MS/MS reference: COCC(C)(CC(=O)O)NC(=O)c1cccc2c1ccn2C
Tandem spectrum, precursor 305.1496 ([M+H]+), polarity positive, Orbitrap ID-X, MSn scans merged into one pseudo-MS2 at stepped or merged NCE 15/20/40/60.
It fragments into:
- large (> 30 %): 158.060 [C10H8NO+], 130.065 [C9H8N+], 103.054, 95.049 [C6H7O+]
- medium (5–30 %): 148.076, 105.045, 77.038 [C6H5+], 51.023 [C4H3+]
